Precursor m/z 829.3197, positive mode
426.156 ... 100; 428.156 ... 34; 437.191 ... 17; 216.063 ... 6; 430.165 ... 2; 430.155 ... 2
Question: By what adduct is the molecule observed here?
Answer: [2M+Na]+
Question: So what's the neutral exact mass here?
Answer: 403.1663
Question: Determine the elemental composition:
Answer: C21H26ClN3O3
Question: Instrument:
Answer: Bruker timsTOF Pro 2
Question: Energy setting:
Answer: 60 eV
Question: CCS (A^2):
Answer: 278.1
